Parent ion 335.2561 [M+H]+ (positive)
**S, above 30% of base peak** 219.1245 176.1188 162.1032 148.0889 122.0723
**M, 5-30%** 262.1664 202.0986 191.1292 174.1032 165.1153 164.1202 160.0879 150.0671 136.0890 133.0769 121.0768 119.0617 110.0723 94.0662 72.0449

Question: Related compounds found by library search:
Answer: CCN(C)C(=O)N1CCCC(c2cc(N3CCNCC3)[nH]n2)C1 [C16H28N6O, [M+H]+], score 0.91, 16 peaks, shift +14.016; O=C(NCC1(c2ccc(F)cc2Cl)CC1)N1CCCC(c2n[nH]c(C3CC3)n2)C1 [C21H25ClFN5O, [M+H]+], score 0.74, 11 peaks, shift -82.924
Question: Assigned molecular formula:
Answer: C17H30N6O
Question: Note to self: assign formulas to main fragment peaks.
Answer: 219.1245 C11H15N4O+, 176.1188 C10H14N3+, 122.0723 C6H8N3+
Question: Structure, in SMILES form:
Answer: c1c(C2CCCN(C(=O)N(CC)CC)C2)n[nH]c1N1CCNCC1
Question: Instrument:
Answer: Bruker timsTOF Pro 2
Question: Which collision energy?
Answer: 60 eV
Question: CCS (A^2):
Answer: 186.4
